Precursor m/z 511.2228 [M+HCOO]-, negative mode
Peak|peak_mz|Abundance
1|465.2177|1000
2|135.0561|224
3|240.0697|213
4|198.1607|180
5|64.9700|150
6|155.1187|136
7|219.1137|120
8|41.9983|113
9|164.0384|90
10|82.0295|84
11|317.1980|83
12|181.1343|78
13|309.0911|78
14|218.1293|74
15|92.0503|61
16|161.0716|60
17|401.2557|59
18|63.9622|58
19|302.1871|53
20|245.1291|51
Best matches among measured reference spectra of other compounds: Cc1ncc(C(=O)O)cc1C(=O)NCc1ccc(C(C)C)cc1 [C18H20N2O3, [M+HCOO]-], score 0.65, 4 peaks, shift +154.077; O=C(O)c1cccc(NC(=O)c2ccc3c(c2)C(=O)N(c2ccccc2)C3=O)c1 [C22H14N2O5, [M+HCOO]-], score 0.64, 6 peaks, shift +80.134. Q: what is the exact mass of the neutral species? 466.2250. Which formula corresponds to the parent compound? C22H34N4O5S. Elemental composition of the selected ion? C23H35N4O7S-. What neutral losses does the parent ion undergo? CH2O2 (formic acid from the adduct) to 465.2177. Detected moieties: amide; tertiary amine; sulfonamide; benzene ring; piperazine. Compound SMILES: CCC(C)NC(=O)CN1CCN(C(=O)c2ccc(S(=O)(=O)NCC3CCCO3)cc2)CC1. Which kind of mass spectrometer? Orbitrap ID-X, MSn scans merged into one pseudo-MS2. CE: stepped or merged NCE 15/20/40/60.
